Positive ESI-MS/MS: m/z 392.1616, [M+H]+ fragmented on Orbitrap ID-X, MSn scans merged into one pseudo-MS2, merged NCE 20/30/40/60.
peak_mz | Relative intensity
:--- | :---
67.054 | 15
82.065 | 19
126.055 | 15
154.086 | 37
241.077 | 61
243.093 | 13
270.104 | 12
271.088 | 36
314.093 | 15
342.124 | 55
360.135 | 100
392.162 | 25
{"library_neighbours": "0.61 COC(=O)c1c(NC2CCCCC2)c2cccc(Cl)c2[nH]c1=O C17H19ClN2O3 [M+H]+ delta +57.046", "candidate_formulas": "C19H22FN3O5 (-0.1 ppm), C18H28F2NO2PS (-0.8 ppm), C25H20F3N (-1.2 ppm), C14H26ClN7O2S (-3.6 ppm), C18H25F3NO3P (+4.9 ppm); 54 CHNOPSFCl formulas within 5 ppm", "formula": "C19H22FN3O5", "neutral_losses": "CH4O (methanol) to 360.135", "rdbe": "10", "smiles": "CCOC(=O)N1CCC(Nc2c(C(=O)OC)c(=O)[nH]c3ccc(F)cc23)CC1", "name": "METHYL 4-{[1-(ETHOXYCARBONYL)PIPERIDIN-4-YL]AMINO}-6-FLUORO-2-OXO-1,2-DIHYDROQUINOLINE-3-CARBOXYLATE"}
